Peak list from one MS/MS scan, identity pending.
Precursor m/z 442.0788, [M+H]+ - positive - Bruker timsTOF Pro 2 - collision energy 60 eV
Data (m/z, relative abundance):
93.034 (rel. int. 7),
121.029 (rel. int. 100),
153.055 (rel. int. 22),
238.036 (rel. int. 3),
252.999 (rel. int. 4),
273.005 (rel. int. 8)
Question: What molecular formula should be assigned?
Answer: C19H15ClF3N3O4
Question: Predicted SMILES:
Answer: C(=O)(NCc1cc(C(=O)OC)c(C)o1)c1cnn(-c2cccc(Cl)c2)c1C(F)(F)F
